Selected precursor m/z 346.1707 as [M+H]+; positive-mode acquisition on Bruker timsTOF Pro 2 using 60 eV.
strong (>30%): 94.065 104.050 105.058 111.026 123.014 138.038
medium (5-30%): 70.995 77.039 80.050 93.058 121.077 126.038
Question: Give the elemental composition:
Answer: C17H23N5OS
Question: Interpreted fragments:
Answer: 138.038 C7H8NS+; 126.038 C6H8NS+; 123.014 C6H5NS+; 121.077 C7H9N2+; 105.058 C7H7N+; 104.050 C7H6N+; 94.065 C6H8N+; 93.058 C6H7N+
Question: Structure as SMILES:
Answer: CN1C(=O)CC(CNCc2cnc(C3CC3)s2)C1c1cnn(C)c1
